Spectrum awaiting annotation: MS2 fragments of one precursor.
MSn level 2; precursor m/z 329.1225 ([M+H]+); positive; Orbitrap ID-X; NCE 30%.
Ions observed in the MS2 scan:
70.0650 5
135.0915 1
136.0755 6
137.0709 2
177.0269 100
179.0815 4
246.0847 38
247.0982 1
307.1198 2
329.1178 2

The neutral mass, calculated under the [M+H]+ assumption, is 329.1225 - 1.0073 = 328.1152 Da.
29 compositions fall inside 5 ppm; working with C14H15F3N4O2 (+1.6 ppm; RDBE 8).
Top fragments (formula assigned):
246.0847 C10H11F3N3O+, loss of C4H5NO
179.0815 C9H11N2O2+, loss of C5H5F3N2
177.0269 C6H4F3N2O+, loss of C8H12N2O
136.0755 C8H10NO+, loss of C6H6F3N3O
70.0650 C4H8N+, loss of C10H8F3N3O2; pyrrolinium (proline/pyrrolidine immonium)
Top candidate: 5-METHYL-3-{1-[1-METHYL-3-(TRIFLUOROMETHYL)-1H-PYRAZOLE-5-CARBONYL]PYRROLIDIN-2-YL}-1,2-OXAZOLE, C14H15F3N4O2, SMILES Cc1cc(C2CCCN2C(=O)c2cc(C(F)(F)F)nn2C)no1
Because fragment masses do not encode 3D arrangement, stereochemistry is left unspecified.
